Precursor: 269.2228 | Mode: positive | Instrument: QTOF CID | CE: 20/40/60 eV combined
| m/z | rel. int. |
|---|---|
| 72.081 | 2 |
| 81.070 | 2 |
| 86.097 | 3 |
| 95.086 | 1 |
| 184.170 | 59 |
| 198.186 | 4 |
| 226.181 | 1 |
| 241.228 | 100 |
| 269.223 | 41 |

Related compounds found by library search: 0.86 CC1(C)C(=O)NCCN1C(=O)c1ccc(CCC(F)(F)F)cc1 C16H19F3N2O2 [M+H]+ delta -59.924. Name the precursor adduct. [M+H]+. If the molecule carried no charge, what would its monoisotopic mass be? 268.2151. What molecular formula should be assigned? C15H28N2O2. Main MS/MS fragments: 241.228 C14H29N2O+; 198.186 C12H24NO+; 184.170 C11H22NO+. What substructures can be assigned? lactam; tertiary amine; piperazine. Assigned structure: CC1C(=O)N(C)CCN1CCCCC1CCOCC1.
